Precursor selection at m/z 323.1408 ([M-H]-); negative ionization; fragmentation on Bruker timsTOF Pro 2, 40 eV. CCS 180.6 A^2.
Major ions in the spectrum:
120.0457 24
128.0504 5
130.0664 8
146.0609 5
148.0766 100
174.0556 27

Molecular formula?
C19H20N2O3
What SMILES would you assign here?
C1CCN(C(=O)CNC(=O)c2ccccc2C)c2c(O)cccc21
Annotated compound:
N-[2-(8-hydroxy-1,2,3,4-tetrahydroquinolin-1-yl)-2-oxoethyl]-2-methylbenzamide
